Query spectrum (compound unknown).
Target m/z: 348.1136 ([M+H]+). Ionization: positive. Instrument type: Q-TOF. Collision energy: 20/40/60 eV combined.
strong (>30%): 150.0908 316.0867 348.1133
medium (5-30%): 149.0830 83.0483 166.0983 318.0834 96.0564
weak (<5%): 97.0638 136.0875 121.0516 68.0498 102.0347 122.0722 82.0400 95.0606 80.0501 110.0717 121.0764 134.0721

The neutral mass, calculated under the [M+H]+ assumption, is 348.1136 - 1.0073 = 347.1063 Da.
formula_candidates=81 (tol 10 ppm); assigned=C15H17N5O3S; error=+3.2 ppm; rdbe=10
Given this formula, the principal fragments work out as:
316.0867 C14H14N5O2S+, loss of methanol (CH4O)
166.0983 C8H12N3O+, loss of C7H6N2O2S
149.0830 C7H9N4+, loss of C8H9NO3S
136.0875 C7H10N3+, loss of C8H8N2O3S
121.0516 C5H5N4+, loss of C10H13NO3S
96.0564 C4H6N3+, loss of C11H12N2O3S
68.0498 C4H6N+, loss of C11H12N4O3S
Fragment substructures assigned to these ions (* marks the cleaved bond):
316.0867 *Cc1nc2n(n1)CCCC2NS(=O)(=O)c1ccc(C#N)cc1
166.0983 *C1CCCn2nc(COC)nc21
149.0830 *Cc1nc2n(n1)CCCC2N*
136.0875 *Cc1nc2n(n1)CCCC2*
The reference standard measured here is 4-cyano-N-[2-(methoxymethyl)-5H,6H,7H,8H-[1,2,4]triazolo[1,5-a]pyridin-8-yl]benzene-1-sulfonamide, C15H17N5O3S, COCc1nc2n(n1)CCCC2NS(=O)(=O)c1ccc(C#N)cc1.
